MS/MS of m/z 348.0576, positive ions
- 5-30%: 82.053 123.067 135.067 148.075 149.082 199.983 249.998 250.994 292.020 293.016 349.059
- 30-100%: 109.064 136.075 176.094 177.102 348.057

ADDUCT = [M+H]+
FORMULA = C13H14BrN7
FRAGMENTS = 177.102 C8H11N5+, 176.094 C8H10N5+, 149.082 C7H9N4+, 148.075 C7H8N4+, 135.067 C6H7N4+
SMILES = Brc1cnc(CN(C)c2cc(C)nc3nc(C)nn23)nc1
INSTRUMENT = Bruker timsTOF Pro 2
COLLISION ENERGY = 40 eV
CCS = 171.0
